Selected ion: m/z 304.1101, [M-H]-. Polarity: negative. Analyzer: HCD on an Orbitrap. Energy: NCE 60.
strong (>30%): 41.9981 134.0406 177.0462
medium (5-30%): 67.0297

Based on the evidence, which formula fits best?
C15H16FN3O3
Interpreted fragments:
134.0406 C8H5FN-, 67.0297 C3H3N2-, 41.9981 CNO-
SMILES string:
NC(=O)C1(O)CCN(C(=O)c2cc3c(F)cccc3[nH]2)CC1
